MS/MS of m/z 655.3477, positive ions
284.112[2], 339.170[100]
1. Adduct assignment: [2M+Na]+
2. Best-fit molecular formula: C18H24N2O3
3. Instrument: Bruker timsTOF Pro 2
4. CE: 20/40/60 eV combined
5. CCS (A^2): 252.2
